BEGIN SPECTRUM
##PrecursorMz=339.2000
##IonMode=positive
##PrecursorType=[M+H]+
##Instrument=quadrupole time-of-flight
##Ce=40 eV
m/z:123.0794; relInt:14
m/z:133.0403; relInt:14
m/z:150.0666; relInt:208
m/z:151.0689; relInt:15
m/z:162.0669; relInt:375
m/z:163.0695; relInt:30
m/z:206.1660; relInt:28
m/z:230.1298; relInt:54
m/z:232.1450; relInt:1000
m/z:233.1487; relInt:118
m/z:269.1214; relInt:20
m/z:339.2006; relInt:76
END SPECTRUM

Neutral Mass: 338.1918
Precursor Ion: C17H25F2N4O+
Fragments: 232.1450 C13H18N3O+; 230.1298 C13H16N3O+; 162.0669 C8H8N3O+; 150.0666 C7H8N3O+
Formula: C17H24F2N4O
Rdbe: 7
Groups: aniline nitrogen; urea; pyridine; piperidine
Smiles: Cc1cc(NC(=O)NC2CC(F)(F)C2)cnc1N1CCCCC1C
